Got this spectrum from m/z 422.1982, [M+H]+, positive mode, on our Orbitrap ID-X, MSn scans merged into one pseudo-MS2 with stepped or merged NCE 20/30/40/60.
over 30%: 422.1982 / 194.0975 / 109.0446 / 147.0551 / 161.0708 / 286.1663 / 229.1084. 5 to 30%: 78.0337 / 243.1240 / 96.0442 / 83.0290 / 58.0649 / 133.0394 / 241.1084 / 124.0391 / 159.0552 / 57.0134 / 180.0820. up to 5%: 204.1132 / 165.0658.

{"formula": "C23H24FN5O2", "fragments": "286.1663 C15H20N5O+, 243.1240 C13H15N4O+, 229.1084 C12H13N4O+, 194.0975 C11H13FNO+, 109.0446 C7H6F+, 96.0442 C5H6NO+, 78.0337 C5H4N+, 58.0649 C3H8N+", "smiles": "O=C(Cc1ccc(F)cc1)N1CCCN(c2ncccc2-c2nc(C3CC3)no2)CC1", "name": "1-{4-[3-(3-CYCLOPROPYL-1,2,4-OXADIAZOL-5-YL)PYRIDIN-2-YL]-1,4-DIAZEPAN-1-YL}-2-(4-FLUOROPHENYL)ETHAN-1-ONE"}
